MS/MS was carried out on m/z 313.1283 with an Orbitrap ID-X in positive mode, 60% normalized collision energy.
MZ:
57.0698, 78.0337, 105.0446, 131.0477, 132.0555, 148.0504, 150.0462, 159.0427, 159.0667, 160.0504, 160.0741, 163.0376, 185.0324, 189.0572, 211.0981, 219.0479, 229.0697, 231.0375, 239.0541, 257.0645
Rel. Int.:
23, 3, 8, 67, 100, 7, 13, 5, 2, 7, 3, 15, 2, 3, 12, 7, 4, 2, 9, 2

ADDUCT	[M+H]+
NEUTRAL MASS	312.1198
FORMULA	C14H15F3N4O
FRAGMENTS	239.0541 C10H6F3N4+, 229.0697 C9H8F3N4+, 219.0479 C10H5F2N4+, 211.0981 C12H11N4+, 163.0376 C7H6F3O+, 159.0427 C8H5N3O+, 57.0698 C4H9+
DIAGNOSTIC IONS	57.0698 = butyl cation
RDBE	8
SMILES	CC(C)(C)C(NC(=O)c1ccnc2nccnc12)C(F)(F)F
